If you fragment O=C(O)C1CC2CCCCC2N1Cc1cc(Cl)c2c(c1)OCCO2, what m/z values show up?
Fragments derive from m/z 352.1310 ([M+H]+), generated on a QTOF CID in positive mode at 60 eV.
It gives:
peak_mz <- c(75.0237, 91.0546, 101.0387, 102.0467, 111.0000, 119.0497, 127.0314, 138.9953, 155.0265, 157.0058, 165.0109, 183.0216)
RelativeIntensity <- c(0.10, 0.32, 0.04, 0.07, 0.23, 0.06, 0.07, 0.16, 0.32, 1.00, 0.28, 0.91)
CCS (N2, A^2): 179.6
